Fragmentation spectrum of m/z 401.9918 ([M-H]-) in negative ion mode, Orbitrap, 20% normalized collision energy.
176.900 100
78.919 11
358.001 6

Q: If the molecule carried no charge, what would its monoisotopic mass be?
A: 402.9990
Q: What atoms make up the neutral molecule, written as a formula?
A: C17H14BrN3O2S
Q: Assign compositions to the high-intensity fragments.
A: 358.001 C16H13BrN3S-; 176.900 C2BrN3S-; 78.919 Br-
Q: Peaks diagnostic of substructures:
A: 78.919 = bromide
Q: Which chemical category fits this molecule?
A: Organoheterocyclic compounds > Azoles > Triazoles
Q: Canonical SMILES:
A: O=C(O)CSc1nnc(Br)n1-c1ccc(C2CC2)c2ccccc12
Q: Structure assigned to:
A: Lesinurad
